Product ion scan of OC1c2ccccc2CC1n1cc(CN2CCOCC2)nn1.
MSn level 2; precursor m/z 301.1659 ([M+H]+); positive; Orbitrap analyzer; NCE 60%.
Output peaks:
Product m/z,Relative,Ion
133.0652,907,C9H9O+
115.0545,356,C9H7+
105.0701,1000,C8H9+
103.0544,236,C8H7+
100.0759,525,C5H10NO+
91.0544,268,C7H7+
82.0401,174,C3H4N3+
79.0543,238,C6H7+
